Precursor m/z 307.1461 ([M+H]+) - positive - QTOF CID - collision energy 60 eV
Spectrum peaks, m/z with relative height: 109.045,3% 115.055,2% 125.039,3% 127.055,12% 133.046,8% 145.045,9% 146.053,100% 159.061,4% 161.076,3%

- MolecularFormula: C16H19FN2O3
- Identify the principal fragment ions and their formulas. 159.061 C11H8F+; 146.053 C10H7F+; 145.045 C10H6F+; 133.046 C9H6F+; 127.055 C10H7+
- Which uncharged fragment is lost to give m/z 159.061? C5H12N2O3
- Unsaturation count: 8
- Detected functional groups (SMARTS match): ester; methoxy; urea; benzene ring; aryl fluoride
- SMILES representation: COC(=O)CCNC(=O)N1CC=C(c2ccc(F)cc2)CC1
